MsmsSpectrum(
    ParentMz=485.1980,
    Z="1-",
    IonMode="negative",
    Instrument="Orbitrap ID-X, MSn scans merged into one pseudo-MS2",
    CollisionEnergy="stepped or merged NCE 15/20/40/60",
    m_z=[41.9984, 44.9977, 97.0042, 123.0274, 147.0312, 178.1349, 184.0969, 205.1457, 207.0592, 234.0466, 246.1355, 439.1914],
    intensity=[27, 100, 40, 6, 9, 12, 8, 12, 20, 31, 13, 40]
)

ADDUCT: [M+HCOO]-
NEUTRAL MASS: 440.1994
FORMULA: C22H28N6O2S
PRECURSOR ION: C23H29N6O4S-
FRAGMENTS: 439.1914 C22H27N6O2S-; 246.1355 C12H16N5O-; 41.9984 CNO-
NEUTRAL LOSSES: CH2O2 (formic acid from the adduct) to 439.1914
DIAGNOSTIC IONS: 41.9984 = cyanate
RDBE: 12
SMILES: CSc1ccc(CNC(=O)Cn2nc3c(N4CC(C)CC(C)C4)nccn3c2=O)cc1
